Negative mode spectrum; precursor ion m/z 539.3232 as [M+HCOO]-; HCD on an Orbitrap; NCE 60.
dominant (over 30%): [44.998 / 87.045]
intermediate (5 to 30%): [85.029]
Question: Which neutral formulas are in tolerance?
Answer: C24H51ClN4S2 (+1.3 ppm), C28H46O7 (+1.3 ppm), C22H42N10OS (-2.8 ppm), C23H47ClN4O5 (+3.0 ppm); 42 CHNOPSFCl formulas within 5 ppm
Question: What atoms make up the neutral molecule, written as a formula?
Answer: C28H46O7
Question: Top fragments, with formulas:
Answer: 87.045 C4H7O2-; 85.029 C4H5O2-
Question: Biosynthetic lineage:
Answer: Terpenoids > Steroids > Ecdysteroids
Question: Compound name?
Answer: Panuosterone
Question: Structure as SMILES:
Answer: CC(C)C(C)(O)CC(O)C(C)(O)C1CCC2(O)C3=CC(=O)C4CC(O)C(O)CC4(C)C3CCC12C
Question: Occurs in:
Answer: Tapinella panuoides
